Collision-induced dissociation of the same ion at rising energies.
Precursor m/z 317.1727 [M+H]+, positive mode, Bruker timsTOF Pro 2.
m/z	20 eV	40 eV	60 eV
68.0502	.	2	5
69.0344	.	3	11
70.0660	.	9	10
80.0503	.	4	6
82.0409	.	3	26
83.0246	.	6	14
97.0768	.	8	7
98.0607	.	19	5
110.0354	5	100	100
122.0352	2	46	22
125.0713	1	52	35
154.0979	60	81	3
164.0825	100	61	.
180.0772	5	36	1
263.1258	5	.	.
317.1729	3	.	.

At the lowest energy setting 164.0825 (C8H10N3O+) is the base peak; at the highest, 110.0354 (C4H4N3O+) is.
Question: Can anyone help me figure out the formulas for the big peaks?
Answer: 180.0772 C8H10N3O2+, 164.0825 C8H10N3O+, 154.0979 C7H12N3O+, 125.0713 C6H9N2O+, 122.0352 C5H4N3O+, 110.0354 C4H4N3O+, 98.0607 C5H8NO+, 83.0246 C3H3N2O+
Question: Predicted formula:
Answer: C15H20N6O2
Question: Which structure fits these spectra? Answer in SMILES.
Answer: Cc1noc(C2CCN(C(=O)Nc3ccnn3C3CCC3)C2)n1
